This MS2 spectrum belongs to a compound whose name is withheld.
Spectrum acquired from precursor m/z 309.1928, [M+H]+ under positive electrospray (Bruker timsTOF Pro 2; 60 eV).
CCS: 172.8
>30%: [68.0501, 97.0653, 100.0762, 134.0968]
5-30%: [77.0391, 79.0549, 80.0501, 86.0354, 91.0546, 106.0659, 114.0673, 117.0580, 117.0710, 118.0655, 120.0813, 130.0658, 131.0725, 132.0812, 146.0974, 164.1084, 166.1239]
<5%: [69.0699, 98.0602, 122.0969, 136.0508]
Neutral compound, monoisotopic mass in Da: 308.1848
Any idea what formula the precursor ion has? C15H25N4O3+
Fragment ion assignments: 100.0762 C5H10NO+; 97.0653 C6H9O+; 68.0501 C4H6N+
How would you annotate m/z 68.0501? C4H6N+
The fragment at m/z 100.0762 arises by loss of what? C10H15N3O2
What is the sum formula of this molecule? C15H24N4O3
Calculate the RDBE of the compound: 6
What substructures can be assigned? methoxy; tertiary amine; pyrrolidine
Candidate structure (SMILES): CCn1c(C2CC(OC)CN2CC2=CCCOC2)n[nH]c1=O
